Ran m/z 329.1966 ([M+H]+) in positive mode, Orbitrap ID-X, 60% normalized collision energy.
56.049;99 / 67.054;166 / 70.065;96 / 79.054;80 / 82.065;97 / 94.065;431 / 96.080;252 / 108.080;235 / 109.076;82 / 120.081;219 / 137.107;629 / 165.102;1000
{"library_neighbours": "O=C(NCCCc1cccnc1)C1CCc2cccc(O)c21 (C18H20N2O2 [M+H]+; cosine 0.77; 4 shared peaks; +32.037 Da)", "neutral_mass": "328.1899", "formula": "C18H24N4O2", "name": "4-(5-AMINO-4-METHYL-1,2-OXAZOL-3-YL)-N-(2-PHENYLETHYL)PIPERIDINE-1-CARBOXAMIDE", "smiles": "Cc1c(C2CCN(C(=O)NCCc3ccccc3)CC2)noc1N"}
